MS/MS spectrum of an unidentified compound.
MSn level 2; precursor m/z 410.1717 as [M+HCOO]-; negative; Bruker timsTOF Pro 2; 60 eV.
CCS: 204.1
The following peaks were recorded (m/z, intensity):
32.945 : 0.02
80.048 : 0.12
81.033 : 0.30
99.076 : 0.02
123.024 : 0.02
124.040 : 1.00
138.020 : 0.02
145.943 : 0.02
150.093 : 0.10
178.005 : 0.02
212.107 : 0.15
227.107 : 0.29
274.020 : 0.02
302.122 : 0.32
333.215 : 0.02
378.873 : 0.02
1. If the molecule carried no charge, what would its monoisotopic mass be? 365.1739
2. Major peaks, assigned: 212.107 C14H14NO-; 124.040 C6H6NO2-; 81.033 C5H5O-
3. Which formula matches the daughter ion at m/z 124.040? C6H6NO2-
4. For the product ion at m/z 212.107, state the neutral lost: C8H10N2O4
5. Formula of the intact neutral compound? C21H23N3O3
6. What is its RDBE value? 12
7. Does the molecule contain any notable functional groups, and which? amide; benzene ring; indole; piperidine; furan
8. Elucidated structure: Cc1occc1C(=O)NC1CCN(C(=O)c2cn(C)c3ccccc23)CC1
9. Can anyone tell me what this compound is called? 2-methyl-N-[1-(1-methyl-1H-indole-3-carbonyl)piperidin-4-yl]furan-3-carboxamide
